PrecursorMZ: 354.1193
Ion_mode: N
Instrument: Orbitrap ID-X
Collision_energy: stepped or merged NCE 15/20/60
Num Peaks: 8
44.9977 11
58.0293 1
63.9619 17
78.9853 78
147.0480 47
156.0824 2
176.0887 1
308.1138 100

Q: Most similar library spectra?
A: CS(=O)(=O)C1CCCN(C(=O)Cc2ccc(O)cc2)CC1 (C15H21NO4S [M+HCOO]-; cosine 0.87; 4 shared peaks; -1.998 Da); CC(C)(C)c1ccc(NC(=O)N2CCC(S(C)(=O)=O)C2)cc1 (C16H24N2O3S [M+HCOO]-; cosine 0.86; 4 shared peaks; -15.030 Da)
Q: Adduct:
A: [M+HCOO]-
Q: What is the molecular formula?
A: C13H21F2NO3S
Q: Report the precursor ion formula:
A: C14H22F2NO5S-
Q: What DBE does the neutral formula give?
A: 3
Q: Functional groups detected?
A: amide; sulfone
Q: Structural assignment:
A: C1CC(F)(F)CCC1NC(=O)CS(=O)(=O)C1CCCC1
